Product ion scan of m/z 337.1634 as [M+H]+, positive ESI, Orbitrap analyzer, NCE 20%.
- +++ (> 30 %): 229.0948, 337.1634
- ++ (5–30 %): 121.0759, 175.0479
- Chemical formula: C17H19F3N4
- Which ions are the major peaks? 229.0948 C11H12F3N2+, 175.0479 C7H6F3N2+, 121.0759 C7H9N2+
- Degree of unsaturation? 9
- Identify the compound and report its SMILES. CN(c1ccccn1)C1CCN(c2ccc(C(F)(F)F)cn2)CC1
